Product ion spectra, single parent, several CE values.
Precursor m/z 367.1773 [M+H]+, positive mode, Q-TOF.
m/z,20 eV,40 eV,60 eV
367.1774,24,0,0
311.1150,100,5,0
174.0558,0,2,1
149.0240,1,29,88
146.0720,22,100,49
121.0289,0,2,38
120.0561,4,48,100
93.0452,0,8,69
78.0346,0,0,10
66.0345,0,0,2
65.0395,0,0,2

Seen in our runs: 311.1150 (C16H15N4O3+) tops the low-energy scan, 120.0561 (C6H6N3+) tops the high-energy scan.
1. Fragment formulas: 311.1150 C16H15N4O3+; 149.0240 C8H5O3+; 146.0720 C8H8N3+; 121.0289 C7H5O2+; 120.0561 C6H6N3+
2. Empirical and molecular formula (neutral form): C20H22N4O3
3. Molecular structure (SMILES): CC(NC(=O)c1cccc(C(=O)OC(C)(C)C)c1)c1nnc2ccccn12
